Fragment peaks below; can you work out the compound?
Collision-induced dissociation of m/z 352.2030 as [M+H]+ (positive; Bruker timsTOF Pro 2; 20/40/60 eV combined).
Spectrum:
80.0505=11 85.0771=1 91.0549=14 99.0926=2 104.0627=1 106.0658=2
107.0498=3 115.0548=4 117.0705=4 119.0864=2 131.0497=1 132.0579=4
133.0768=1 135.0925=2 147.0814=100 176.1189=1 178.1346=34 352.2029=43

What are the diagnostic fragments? 91.0549 = benzyl/tropylium. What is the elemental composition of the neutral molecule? C21H25N3O2. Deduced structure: COc1ccc2c(c1)CCC2C(=O)N1CCN(Cc2ccncc2)CC1.
